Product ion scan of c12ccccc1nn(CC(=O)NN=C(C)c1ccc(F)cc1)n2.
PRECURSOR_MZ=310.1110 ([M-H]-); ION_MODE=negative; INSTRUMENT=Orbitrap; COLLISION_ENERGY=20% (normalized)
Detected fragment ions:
Mz <- c(92.0497, 118.0401, 177.0457, 189.0455, 226.1021, 310.1090)
intensity <- c(0.09, 1.00, 0.07, 0.08, 0.13, 0.47)
annotation <- c(NA, "C6H4N3-", NA, NA, NA, "C16H13FN5O-")
